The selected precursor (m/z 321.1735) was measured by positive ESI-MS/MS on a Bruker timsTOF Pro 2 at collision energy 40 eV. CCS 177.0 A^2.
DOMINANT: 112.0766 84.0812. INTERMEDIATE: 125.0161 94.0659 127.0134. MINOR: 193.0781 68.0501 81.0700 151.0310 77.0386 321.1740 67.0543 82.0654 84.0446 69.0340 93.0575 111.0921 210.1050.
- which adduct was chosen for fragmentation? [M+H]+
- Which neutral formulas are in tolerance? C18H25ClN2O (+2.1 ppm), C13H25ClF4N2 (+6.2 ppm), C15H25FO6 (+8.5 ppm), C19H28S2 (+9.3 ppm); 29 CHNOPSFCl formulas within 10 ppm
- Write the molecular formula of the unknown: C18H25ClN2O
- Which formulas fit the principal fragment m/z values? 125.0161 C7H6Cl+, 112.0766 C6H10NO+, 84.0812 C5H10N+
- Single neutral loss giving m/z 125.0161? C11H20N2O
- Diagnostic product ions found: 125.0161 = chlorobenzyl; 84.0812 = tetrahydropyridinium (piperidine type)
- Structure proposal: O=C(NCC1(c2cccc(Cl)c2)CCCC1)C1CCNCC1
